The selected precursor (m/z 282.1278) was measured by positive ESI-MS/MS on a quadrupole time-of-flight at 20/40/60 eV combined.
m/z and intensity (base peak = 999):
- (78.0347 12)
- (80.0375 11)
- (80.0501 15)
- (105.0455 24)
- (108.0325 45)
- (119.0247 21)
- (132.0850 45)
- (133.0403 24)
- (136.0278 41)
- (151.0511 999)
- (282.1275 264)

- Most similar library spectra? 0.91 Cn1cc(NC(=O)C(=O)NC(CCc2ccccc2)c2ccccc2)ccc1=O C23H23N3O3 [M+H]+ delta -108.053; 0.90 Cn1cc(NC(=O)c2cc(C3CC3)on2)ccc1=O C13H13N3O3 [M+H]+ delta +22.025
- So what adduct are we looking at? [M+H]+
- How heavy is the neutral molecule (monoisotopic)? 281.1198
- Candidate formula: C13H19N3O2S
- Product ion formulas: 151.0511 C7H7N2O2+, 136.0278 C6H4N2O2+, 132.0850 C6H14NS+, 108.0325 C5H4N2O+
- Write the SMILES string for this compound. Cn1cc(NC(=O)N2CCSC(C)(C)C2)ccc1=O
